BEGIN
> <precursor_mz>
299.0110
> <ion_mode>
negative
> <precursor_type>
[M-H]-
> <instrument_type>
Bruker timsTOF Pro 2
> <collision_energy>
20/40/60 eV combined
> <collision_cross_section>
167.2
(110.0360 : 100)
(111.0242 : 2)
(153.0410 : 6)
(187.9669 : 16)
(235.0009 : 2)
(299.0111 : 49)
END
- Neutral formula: C11H10Cl2N4O2
- Structural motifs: amide, benzene ring, aryl chloride
- Identify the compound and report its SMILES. n1nc(CCNC(=O)c2cc(Cl)ccc2Cl)oc1N
